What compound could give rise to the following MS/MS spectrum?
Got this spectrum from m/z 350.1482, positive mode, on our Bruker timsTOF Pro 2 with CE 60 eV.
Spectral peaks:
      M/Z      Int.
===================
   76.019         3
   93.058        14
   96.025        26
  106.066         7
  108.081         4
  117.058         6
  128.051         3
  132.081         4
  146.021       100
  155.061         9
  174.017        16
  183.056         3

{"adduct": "[M+H]+", "formula": "C18H18F3N3O", "name": "N-methyl-N-phenyl-1-[2-(trifluoromethyl)pyridine-3-carbonyl]pyrrolidin-3-amine", "smiles": "CN(c1ccccc1)C1CCN(C(=O)c2cccnc2C(F)(F)F)C1"}
